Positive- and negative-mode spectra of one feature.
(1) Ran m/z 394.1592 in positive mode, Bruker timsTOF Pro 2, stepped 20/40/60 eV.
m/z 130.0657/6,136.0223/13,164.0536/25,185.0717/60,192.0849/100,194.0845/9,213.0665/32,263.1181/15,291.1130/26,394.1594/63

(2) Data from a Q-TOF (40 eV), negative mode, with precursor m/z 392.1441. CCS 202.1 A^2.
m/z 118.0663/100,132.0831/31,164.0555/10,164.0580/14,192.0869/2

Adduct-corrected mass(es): 393.1519 from 394.1592 as [M+H]+, 393.1514 from 392.1441 as [M-H]-.
Which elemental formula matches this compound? C22H23N3O2S. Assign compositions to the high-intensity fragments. from the [M-H]- precursor, 164.0555 C9H10NS-; 132.0831 C9H10N-; 118.0663 C8H8N-. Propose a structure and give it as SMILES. Cc1ccc(-c2ncco2)cc1NC(=O)C(c1ccccc1)N1CCSCC1. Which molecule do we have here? N-[2-methyl-5-(1,3-oxazol-2-yl)phenyl]-2-phenyl-2-(thiomorpholin-4-yl)acetamide.
